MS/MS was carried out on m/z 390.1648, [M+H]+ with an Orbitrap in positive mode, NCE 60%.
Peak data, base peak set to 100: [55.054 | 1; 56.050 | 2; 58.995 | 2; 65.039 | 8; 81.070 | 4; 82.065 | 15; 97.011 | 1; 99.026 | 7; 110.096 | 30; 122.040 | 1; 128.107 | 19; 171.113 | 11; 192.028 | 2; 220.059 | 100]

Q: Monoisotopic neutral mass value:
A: 389.1573
Q: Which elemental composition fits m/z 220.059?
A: C12H11FNS+
Q: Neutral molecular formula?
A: C20H24FN3O2S
Q: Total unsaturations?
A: 10
Q: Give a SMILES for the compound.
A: C1CC2CCN1CC2OC(=O)NC(C)(C)c1csc(-c2ccc(F)cc2)n1
Q: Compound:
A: Ibiglustat
